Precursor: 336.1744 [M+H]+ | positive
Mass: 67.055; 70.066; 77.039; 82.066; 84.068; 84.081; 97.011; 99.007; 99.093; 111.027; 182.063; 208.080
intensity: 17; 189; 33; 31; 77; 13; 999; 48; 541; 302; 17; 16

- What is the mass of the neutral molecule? 335.1667
- What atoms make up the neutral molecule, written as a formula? C17H25N3O2S
- Annotate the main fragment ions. 111.027 C6H7S+, 99.093 C5H11N2+, 97.011 C5H5S+, 84.068 C4H8N2+, 82.066 C5H8N+, 70.066 C4H8N+
- Rings/DBs: 7
- SMILES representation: O=C(CCc1ccsc1)N1CCN(CC(=O)N2CCCC2)CC1
- Name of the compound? 1-{4-[2-oxo-2-(pyrrolidin-1-yl)ethyl]piperazin-1-yl}-3-(thiophen-3-yl)propan-1-one
- Instrument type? Bruker timsTOF Pro 2
- CE: 60 eV
- Collision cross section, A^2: 180.6
